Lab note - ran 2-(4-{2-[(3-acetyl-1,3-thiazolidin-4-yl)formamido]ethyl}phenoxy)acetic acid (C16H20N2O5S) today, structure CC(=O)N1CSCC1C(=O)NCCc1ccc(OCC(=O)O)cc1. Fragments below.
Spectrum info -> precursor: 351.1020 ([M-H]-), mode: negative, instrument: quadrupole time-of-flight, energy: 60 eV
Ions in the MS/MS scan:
> 30 %: 178.0873 / 136.0762 / 205.0978 / 85.0396 / 102.0010 / 127.0512
5–30 %: 106.0418 / 84.0445
CCS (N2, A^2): 186.8
